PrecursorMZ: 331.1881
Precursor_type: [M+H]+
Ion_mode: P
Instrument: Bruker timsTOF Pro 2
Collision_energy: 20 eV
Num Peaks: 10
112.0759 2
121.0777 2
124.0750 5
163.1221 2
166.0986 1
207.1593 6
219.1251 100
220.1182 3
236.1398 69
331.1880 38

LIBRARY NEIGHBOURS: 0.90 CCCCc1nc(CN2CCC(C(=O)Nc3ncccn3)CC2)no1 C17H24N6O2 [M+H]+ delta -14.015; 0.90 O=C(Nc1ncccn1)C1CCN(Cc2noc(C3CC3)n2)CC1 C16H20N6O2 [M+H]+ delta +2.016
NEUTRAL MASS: 330.1804
FORMULA: C16H22N6O2
FRAGMENTS: 236.1398 C12H18N3O2+; 219.1251 C11H15N4O+; 207.1593 C11H19N4+
SMILES: CC(C)c1nc(CN2CCC(C(=O)Nc3ncccn3)CC2)no1
